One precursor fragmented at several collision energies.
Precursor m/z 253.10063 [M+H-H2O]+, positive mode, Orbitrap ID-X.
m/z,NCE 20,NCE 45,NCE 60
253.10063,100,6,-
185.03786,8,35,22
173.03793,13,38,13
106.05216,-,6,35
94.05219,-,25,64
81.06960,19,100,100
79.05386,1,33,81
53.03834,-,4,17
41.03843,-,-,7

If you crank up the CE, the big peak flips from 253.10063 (C12H17N2O2S+) to 81.06960 (C6H9+).
{"fragments": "185.03786 C7H9N2O2S+, 173.03793 C6H9N2O2S+, 106.05216 C6H6N2+, 94.05219 C5H6N2+, 81.06960 C6H9+, 79.05386 C6H7+, 53.03834 C4H5+", "formula": "C12H18N2O3S", "smiles": "CS(=O)(=O)c1ccc(NCC2(O)CCCC2)nc1"}
